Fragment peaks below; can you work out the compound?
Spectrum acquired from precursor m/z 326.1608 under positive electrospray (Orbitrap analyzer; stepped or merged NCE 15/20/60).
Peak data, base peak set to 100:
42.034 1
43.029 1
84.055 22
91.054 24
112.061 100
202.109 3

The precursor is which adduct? [M+H]+. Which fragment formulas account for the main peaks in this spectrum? 202.109 C10H12N5+; 112.061 C3H6N5+; 91.054 C7H7+. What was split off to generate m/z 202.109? C7H8O2. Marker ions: 91.054 = benzyl/tropylium. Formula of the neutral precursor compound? C17H19N5O2. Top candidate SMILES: C(Nc1nnn(C)n1)c1ccc(OCc2ccccc2)c(OC)c1.
